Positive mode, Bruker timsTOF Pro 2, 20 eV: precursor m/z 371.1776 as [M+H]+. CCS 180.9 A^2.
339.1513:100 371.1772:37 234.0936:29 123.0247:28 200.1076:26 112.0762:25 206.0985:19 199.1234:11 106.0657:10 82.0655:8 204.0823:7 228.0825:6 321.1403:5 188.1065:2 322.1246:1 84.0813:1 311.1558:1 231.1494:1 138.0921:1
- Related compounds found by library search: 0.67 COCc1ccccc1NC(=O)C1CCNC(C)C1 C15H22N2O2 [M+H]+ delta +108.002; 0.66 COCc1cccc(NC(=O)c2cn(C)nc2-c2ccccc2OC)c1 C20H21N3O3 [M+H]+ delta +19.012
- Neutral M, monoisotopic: 370.1693
- Formulas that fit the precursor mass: C18H30ClF3S (-1.5 ppm), C11H24F2N8O2S (-2.1 ppm), C21H23FN2O3 (+2.8 ppm); 72 CHNOPSFCl formulas within 10 ppm
- Proposed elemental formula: C21H23FN2O3
- How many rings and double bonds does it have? 11
- Report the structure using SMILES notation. c1(COC)cccc(NC(=O)C2CCN(C(=O)c3ccc(F)cc3)CC2)c1
